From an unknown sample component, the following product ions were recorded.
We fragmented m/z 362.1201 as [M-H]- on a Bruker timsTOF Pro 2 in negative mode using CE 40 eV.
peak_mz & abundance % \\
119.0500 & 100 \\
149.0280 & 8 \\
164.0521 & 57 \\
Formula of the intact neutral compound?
C19H19F2NO4
Top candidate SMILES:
CC(NC(=O)C(C)c1c(F)cccc1F)c1ccc(OCC(=O)O)cc1
What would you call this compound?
2-(4-{1-[2-(2,6-difluorophenyl)propanamido]ethyl}phenoxy)acetic acid
